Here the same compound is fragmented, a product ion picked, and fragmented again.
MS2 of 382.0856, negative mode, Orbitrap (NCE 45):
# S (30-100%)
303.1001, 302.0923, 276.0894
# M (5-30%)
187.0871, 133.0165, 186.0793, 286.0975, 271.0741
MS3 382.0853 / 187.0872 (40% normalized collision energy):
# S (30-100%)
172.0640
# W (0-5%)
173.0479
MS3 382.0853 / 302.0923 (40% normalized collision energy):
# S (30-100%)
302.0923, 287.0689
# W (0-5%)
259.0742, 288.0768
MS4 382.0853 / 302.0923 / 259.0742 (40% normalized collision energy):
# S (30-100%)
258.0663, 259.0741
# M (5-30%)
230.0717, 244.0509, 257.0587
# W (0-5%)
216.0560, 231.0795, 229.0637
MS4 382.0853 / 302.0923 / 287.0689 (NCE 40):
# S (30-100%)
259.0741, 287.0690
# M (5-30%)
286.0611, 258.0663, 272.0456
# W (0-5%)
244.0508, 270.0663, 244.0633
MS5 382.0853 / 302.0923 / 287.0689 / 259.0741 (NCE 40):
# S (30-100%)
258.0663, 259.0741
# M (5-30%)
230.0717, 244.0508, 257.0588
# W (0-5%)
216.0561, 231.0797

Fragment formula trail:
C19H16N3O4S-, minus C8H5NO3S gives C11H11N2O-
- What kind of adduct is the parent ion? [M-H]-
- From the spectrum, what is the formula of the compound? C19H17N3O4S
- Enter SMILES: COc1cc(C#N)ccc1S(=O)(=O)Nc1ccc2c(c1)cc(C)c(=O)n2C
- Name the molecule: NI-57
